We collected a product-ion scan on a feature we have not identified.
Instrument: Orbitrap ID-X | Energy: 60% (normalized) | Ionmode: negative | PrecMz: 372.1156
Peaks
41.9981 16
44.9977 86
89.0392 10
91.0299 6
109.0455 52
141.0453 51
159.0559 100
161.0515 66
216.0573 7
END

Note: [M+HCOO]- assumed; M = 372.1156 - 44.9982 = 327.1174 Da.
Elemental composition C18H15F2N3O (-2.8 ppm, RDBE 12), picked from 25 formulas within 5 ppm.
Identify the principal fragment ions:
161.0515 C9H6FN2-, loss of C10H10FNO3
141.0453 C9H5N2-, loss of C10H11F2NO3
109.0455 C7H6F-, loss of C12H10FN3O3
89.0392 C7H5-, loss of C12H11F2N3O3
41.9981 CNO-, loss of C18H16F2N2O2; cyanate
So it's Cc1ccc(F)cc1C(=O)NCc1ccc(-n2ccnc2)c(F)c1, which fits C18H15F2N3O.
